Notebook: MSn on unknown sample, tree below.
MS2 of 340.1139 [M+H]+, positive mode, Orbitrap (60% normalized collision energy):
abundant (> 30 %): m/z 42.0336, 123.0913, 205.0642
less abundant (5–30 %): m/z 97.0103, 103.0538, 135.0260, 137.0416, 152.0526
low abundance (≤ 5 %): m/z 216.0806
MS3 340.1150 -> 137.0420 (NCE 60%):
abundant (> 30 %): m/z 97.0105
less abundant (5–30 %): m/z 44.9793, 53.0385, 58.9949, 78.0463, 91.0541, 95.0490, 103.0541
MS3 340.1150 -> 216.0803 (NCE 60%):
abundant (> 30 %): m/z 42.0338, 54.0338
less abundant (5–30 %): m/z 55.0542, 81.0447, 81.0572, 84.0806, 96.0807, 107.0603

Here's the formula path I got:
C15H22N3O2S2+ -(C7H13N3O2S)-> C8H9S+
C15H22N3O2S2+ -(C7H8S)-> C8H14N3O2S+
Determine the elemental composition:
C15H21N3O2S2
Structural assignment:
CC(C)c1nc(S(=O)(=O)N2CCC(c3ccsc3)C2)cn1C
